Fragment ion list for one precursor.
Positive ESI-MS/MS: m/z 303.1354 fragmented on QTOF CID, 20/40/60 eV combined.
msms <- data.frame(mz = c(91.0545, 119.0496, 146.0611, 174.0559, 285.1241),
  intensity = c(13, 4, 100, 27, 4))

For [M+H]+ the neutral molecule weighs 303.1354 - 1.0073 = 302.1281.
39 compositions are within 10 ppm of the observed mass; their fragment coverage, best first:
C9H18N8O2S +2.6 ppm, 100%
C16H18N2O4 +4.9 ppm, 100%
C9H15FN8O3 +10.0 ppm, 100%
C14H15FN6O -3.4 ppm, 97%
C10H19N6O3P +8.3 ppm, 82%
Tie-break: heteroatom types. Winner C16H18N2O4 (+4.9 ppm, RDBE 9); runner-up C9H18N8O2S needs more element kinds.
Diagnostic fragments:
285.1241 C16H17N2O3+, loss of water (H2O)
174.0559 C10H8NO2+, loss of C6H11NO2
146.0611 C9H8NO+, loss of C7H11NO3
119.0496 C8H7O+, loss of C8H12N2O3
91.0545 C7H7+, loss of C9H12N2O4; benzyl/tropylium
Possible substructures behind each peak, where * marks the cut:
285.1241 *C(=O)CC1CCCN1C(=O)CN1Cc2ccccc2C1=O
174.0559 *C(=O)CN1Cc2ccccc2C1=O
146.0611 *CN1Cc2ccccc2C1=O
119.0496 *Cc1ccccc1C(*)=O
Identified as O=C(O)CC1CCCN1C(=O)CN1Cc2ccccc2C1=O (molecular formula C16H18N2O4).
